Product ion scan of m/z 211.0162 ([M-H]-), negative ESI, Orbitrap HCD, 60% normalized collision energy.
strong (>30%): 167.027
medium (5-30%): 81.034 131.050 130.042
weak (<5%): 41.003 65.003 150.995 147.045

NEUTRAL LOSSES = CO2 (carbon dioxide) to 167.027
FORMULA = C10H9ClO3
SMILES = c12cc(Cl)ccc1OCC(C(=O)O)C2
